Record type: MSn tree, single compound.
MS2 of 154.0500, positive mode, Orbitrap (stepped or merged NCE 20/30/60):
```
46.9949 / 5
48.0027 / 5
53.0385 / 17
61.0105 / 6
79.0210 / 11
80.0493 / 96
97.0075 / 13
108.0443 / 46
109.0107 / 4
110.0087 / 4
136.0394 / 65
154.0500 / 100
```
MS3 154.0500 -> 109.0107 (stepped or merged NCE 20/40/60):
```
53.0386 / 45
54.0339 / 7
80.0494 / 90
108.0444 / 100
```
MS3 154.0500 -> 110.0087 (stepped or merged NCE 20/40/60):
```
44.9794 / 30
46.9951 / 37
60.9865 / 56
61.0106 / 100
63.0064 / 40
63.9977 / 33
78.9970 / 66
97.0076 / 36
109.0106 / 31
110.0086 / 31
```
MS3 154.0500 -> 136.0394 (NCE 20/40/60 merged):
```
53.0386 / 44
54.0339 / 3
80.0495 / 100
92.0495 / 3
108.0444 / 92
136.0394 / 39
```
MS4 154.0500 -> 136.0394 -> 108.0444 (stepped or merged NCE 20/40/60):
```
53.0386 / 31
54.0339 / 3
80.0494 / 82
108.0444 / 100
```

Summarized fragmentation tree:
C7H8NO3+ -(H2O)-> C7H6NO2+ -(CO)-> C6H6NO+
1. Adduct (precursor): [M+H]+
2. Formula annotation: C7H7NO3
3. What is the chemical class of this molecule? Benzenoids > Benzene and substituted derivatives > Benzoic acids and derivatives
4. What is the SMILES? Nc1ccc(O)c(C(=O)O)c1
5. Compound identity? 5-Aminosalicylic acid
